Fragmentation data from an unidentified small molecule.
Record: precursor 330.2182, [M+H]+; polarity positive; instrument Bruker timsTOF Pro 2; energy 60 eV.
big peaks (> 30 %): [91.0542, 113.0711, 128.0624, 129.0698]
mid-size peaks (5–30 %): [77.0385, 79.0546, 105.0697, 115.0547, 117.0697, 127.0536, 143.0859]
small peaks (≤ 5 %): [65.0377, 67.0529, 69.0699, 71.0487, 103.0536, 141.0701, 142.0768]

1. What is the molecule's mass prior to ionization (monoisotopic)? 329.2103
2. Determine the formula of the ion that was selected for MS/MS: C19H28N3O2+
3. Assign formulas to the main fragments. 129.0698 C10H9+, 113.0711 C5H9N2O+, 91.0542 C7H7+
4. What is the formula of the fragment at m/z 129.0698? C10H9+
5. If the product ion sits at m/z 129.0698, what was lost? C9H19N3O2
6. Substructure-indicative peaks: 91.0542 = benzyl/tropylium; 77.0385 = phenyl
7. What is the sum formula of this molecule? C19H27N3O2
8. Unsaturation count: 8
9. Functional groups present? alcohol, secondary amine, benzene ring
10. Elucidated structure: CC(C)c1nnc(CNC(c2ccccc2)C2(CO)CCCC2)o1
